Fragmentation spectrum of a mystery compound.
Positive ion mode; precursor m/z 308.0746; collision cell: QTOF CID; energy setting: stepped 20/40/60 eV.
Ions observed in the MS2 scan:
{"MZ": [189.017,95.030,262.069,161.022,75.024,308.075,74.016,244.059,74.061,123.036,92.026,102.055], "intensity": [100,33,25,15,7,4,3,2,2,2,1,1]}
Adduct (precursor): [M+H]+
Suggest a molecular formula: C12H12F3NO5
Elucidated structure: CC(O)(CNC(=O)c1cccc(OC(F)(F)F)c1)C(=O)O
